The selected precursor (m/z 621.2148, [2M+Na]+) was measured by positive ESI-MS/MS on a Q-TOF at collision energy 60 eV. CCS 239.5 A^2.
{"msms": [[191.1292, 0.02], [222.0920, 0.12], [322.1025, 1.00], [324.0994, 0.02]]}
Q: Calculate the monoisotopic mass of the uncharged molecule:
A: 299.1126
Q: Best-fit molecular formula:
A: C13H21N3OS2
Q: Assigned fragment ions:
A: 322.1025 C13H21N3NaOS2+, 222.0920 C10H17NNaOS+
Q: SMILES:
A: CC(C)(C)CN1CCCC(Sc2nnc(C)s2)C1=O
Q: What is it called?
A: 1-(2,2-dimethylpropyl)-3-[(5-methyl-1,3,4-thiadiazol-2-yl)sulfanyl]piperidin-2-one
